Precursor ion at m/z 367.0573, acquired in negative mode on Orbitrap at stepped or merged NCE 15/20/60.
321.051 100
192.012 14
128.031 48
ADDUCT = [M+HCOO]-
CANDIDATE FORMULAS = C15H12F2N2O2S (+1.1 ppm), C10H10N8O3S (-1.7 ppm), C14H11FN2O6 (-3.2 ppm), C11H11N6O4P (+3.6 ppm), C18H11FN2OS (+4.6 ppm); 46 CHNOPSFCl formulas within 5 ppm
FORMULA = C15H12F2N2O2S
NAME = N-(1,3-benzodioxol-5-ylmethyl)-N'-(3,5-difluorophenyl)thiourea
SMILES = Fc1cc(F)cc(NC(=S)NCc2ccc3c(c2)OCO3)c1
